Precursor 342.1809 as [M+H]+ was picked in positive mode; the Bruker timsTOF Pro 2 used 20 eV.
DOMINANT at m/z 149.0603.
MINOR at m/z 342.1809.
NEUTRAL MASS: 341.1739
CANDIDATE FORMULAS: C19H23N3O3 (-0.9 ppm), C13H24N7O2P (+2.1 ppm), C12H29ClN5O2P (-3.3 ppm), C19H26ClF2N (+4.2 ppm), C12H28N3O6P (+6.0 ppm); 43 CHNOPSFCl formulas within 10 ppm
FORMULA: C19H23N3O3
SMILES: Cc1nn(Cc2ccc3c(c2)OCCO3)c(C)c1C1CCCC(=O)N1
